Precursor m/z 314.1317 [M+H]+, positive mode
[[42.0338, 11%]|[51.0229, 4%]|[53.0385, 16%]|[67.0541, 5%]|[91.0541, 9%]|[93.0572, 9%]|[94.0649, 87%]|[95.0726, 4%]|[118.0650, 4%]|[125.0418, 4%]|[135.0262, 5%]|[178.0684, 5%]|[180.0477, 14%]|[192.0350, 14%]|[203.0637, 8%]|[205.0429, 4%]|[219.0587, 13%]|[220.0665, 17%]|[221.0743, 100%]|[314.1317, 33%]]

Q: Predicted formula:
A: C17H19N3OS
Q: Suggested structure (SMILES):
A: Cc1ccc(C)n1-n1c(C)nc2sc3c(c2c1=O)CCCC3
Q: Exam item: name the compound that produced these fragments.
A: 3-(2,5-dimethylpyrrol-1-yl)-2-methyl-5,6,7,8-tetrahydro-[1]benzothiolo[2,3-d]pyrimidin-4-one
Q: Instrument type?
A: Orbitrap ID-X, MSn scans merged into one pseudo-MS2
Q: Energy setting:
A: stepped or merged NCE 20/30/40/60
